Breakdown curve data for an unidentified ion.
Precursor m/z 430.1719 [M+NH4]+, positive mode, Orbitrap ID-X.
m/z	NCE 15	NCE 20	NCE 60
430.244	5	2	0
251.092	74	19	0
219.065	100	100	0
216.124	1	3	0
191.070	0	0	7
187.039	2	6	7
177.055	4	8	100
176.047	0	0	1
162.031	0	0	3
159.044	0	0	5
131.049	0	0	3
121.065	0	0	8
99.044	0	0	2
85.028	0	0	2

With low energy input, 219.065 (C12H11O4+) is the prominent product ion; with high energy input, 177.055 (C10H9O3+) is.
Q: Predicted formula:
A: C19H24O10
Q: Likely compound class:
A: Carbohydrates and carbohydrate conjugates
Q: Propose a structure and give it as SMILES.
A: c1cc2cc(CCC(=O)OC)c(OC3OC(CO)C(O)C(O)C3O)c(OC)c2o1
Q: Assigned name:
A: Cnidioside B methyl ester
